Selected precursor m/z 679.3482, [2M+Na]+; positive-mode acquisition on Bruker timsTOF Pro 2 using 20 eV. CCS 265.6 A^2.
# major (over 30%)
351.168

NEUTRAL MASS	328.1787
FORMULA	C19H24N2O3
